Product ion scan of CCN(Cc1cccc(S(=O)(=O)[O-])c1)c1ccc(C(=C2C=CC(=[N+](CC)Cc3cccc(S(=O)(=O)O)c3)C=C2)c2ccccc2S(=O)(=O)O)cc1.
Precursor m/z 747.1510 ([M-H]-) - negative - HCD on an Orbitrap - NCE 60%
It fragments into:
mz,intensity,formula
170.0041,100,C7H6O3S-
260.0501,9,
79.9573,5,O3S-
201.9937,5,
481.1567,4,
391.1106,4,
171.0119,3,C7H7O3S-
